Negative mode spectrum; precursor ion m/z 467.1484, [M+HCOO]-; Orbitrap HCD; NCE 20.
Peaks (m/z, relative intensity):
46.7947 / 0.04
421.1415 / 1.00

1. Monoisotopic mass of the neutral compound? 422.1503
2. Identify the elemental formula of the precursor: C22H20FN6O5-
3. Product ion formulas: 421.1415 C21H18FN6O3-
4. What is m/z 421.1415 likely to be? C21H18FN6O3-
5. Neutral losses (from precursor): CH2O2 (formic acid from the adduct) to 421.1415
6. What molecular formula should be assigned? C21H19FN6O3
7. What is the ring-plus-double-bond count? 15
8. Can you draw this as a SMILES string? c1c(CNc2nc(NCCO)c3cnn(-c4ccc(F)cc4)c3n2)ccc2c1OCO2
